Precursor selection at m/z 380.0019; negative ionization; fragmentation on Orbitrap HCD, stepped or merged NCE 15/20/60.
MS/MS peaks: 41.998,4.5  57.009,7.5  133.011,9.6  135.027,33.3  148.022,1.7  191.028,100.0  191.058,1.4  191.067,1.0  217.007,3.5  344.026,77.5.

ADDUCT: [M+Cl]-
FORMULA: C16H12ClN3O2S
GROUPS: amide; urea; benzene ring; thiophene; aryl chloride
SMILES: O=C(NNC(=O)c1csc2ccccc12)Nc1cccc(Cl)c1
